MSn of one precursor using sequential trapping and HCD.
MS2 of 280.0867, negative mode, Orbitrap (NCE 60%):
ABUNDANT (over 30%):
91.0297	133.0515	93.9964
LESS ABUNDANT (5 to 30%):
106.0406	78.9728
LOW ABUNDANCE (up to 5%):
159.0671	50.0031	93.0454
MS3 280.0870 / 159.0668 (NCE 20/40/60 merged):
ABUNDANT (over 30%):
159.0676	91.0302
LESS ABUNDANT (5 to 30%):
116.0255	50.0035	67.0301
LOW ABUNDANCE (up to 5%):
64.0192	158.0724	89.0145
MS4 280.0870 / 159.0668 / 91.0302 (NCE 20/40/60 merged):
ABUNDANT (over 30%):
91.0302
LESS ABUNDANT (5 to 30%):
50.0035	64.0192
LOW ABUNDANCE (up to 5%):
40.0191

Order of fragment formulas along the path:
C11H14N5O2S-, minus C3H7NO2S gives C8H7N4-
ADDUCT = [M-H]-
FORMULA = C11H15N5O2S
SMILES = CS(=O)(=O)NC1CC(Nc2ncnc3[nH]ccc23)C1
